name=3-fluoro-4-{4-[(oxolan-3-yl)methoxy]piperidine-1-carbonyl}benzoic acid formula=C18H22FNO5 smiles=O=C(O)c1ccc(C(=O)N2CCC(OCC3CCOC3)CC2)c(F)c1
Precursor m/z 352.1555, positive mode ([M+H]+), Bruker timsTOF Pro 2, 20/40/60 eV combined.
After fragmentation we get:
```
83.0305 (I=0.08),
139.0200 (I=0.05) C7H4FO2+,
167.0152 (I=1.00) C8H4FO3+,
196.0408 (I=0.03) C9H7FNO3+,
250.0888 (I=0.51) C13H13FNO3+,
352.1563 (I=0.21) C18H23FNO5+
```
Collision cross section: 178.4
